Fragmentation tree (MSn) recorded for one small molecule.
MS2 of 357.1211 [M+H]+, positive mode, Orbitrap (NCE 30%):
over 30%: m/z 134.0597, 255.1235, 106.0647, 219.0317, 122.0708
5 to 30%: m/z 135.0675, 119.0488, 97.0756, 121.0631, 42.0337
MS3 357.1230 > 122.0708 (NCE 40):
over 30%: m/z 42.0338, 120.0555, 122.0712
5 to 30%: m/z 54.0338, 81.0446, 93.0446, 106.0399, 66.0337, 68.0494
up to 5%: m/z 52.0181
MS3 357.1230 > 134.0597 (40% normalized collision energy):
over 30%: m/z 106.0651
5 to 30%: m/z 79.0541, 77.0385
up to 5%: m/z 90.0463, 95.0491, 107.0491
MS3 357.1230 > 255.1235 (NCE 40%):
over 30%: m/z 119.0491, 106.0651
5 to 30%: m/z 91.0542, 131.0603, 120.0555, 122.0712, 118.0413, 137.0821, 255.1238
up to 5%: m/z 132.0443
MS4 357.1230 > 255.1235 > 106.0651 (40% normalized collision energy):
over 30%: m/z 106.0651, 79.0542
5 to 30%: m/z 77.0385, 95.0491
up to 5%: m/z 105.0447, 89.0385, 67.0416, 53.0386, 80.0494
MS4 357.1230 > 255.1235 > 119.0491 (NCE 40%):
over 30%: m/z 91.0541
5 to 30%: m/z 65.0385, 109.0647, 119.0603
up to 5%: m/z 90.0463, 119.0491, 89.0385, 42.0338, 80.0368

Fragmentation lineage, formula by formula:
C17H18ClN6O+ -(C11H10ClN3O)-> C6H8N3+
C17H18ClN6O+ -(C9H10ClN5)-> C8H8NO+
C17H18ClN6O+ -(C3H3ClN2)-> C14H15N4O+ -(C7H7N3O)-> C7H8N+
C17H18ClN6O+ -(C3H3ClN2)-> C14H15N4O+ -(C6H8N4)-> C8H7O+
Q: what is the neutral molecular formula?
C17H17ClN6O
What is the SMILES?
Cc1nn(C)cc1C=NNC(=O)c1ccc(Cn2cc(Cl)cn2)cc1
